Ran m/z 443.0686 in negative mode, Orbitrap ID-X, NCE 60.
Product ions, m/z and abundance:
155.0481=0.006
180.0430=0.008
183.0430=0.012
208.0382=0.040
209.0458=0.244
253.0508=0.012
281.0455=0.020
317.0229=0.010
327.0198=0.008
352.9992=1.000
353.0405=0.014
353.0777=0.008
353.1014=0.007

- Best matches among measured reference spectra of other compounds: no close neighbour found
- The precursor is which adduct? [M-H]-
- Possible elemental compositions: C21H18Cl2N4O3 (+0.6 ppm), C11H27Cl2N4O6PS (-1.6 ppm), C16H12N8O8 (-4.4 ppm); 181 CHNOPSFCl formulas within 5 ppm
- Formula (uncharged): C21H18Cl2N4O3
- Present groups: ester, methoxy, benzene ring, aryl chloride
- Proposed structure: COCC(C)OC(=O)c1c(N)n(-c2cc(Cl)cc(Cl)c2)c2nc3ccccc3nc12
- Name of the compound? 2-methoxy-1-methylethyl 2-amino-1-(3,5-dichlorophenyl)-1H-pyrrolo[2,3-b]quinoxaline-3-carboxylate
